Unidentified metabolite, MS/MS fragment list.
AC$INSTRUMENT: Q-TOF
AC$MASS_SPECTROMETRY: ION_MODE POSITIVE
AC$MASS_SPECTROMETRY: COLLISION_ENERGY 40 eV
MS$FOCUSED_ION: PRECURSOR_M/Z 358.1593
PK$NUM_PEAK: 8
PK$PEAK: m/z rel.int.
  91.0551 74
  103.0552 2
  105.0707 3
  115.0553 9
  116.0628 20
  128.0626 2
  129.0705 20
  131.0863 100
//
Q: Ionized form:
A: [M+H]+
Q: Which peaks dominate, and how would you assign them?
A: 131.0863 C10H11+; 129.0705 C10H9+; 116.0628 C9H8+; 115.0553 C9H7+; 91.0551 C7H7+
Q: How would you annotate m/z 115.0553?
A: C9H7+
Q: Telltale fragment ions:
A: 91.0551 = benzyl/tropylium
Q: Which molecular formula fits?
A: C19H23N3O2S
Q: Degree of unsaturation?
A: 10
Q: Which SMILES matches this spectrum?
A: O=S(=O)(c1cccnc1)N1CCN(Cc2ccccc2C2CC2)CC1
